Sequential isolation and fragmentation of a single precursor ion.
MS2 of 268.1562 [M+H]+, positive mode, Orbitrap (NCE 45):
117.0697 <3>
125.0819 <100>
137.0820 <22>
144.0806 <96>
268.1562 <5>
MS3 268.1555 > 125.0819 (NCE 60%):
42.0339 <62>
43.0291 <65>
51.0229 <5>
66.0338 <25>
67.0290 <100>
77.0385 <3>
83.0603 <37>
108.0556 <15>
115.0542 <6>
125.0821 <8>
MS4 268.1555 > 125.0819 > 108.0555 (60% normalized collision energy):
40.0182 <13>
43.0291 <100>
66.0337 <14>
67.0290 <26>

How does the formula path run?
C15H18N5+ -(C10H9N)-> C5H9N4+ -(H3N)-> C5H6N3+
Suggest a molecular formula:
C15H17N5
Write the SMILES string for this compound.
Cc1cc(N)nc(NCCc2c[nH]c3ccccc23)n1
